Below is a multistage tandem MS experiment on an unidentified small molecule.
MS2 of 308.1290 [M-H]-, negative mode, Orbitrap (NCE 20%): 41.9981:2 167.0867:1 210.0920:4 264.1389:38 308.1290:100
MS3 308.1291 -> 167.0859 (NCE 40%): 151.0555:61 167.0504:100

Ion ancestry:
C19H18NO3- -(C6H7NO3)-> C13H11-
So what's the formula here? C19H19NO3
Inferred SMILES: O=C(O)C1CCN(C(=O)C2CC2c2ccc3ccccc3c2)C1
